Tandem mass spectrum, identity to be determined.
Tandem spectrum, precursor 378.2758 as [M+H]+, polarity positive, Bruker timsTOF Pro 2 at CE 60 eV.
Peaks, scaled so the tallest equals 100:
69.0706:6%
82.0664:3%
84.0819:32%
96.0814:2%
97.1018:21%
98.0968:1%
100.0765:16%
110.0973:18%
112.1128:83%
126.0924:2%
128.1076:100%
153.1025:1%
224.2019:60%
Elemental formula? C21H35N3O3
Which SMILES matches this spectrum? C1CCCC(OCCN2CCCCC2c2nnc(C3CCOCC3)o2)CC1
Name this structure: 1-[2-(cycloheptyloxy)ethyl]-2-[5-(oxan-4-yl)-1,3,4-oxadiazol-2-yl]piperidine
